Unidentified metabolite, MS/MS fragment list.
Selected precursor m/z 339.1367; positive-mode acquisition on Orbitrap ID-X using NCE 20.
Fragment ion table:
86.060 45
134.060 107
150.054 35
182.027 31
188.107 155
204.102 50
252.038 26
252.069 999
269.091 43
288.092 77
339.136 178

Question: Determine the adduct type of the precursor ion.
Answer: [M+H]+
Question: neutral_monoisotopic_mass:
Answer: 338.1300
Question: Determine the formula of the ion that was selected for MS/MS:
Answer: C16H23N2O4S+
Question: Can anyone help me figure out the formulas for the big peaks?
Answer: 288.092 C15H16N2O2S+; 252.069 C12H14NO3S+; 188.107 C12H14NO+
Question: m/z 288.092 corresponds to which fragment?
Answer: C15H16N2O2S+
Question: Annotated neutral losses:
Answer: C4H9NO (morpholine) to 252.069
Question: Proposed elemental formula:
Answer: C16H22N2O4S
Question: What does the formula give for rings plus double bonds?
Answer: 7
Question: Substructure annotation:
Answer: amide, sulfonamide, benzene ring, morpholine
Question: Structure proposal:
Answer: CC(C)C(=O)N1CCc2cc(S(=O)(=O)N3CCOCC3)ccc21
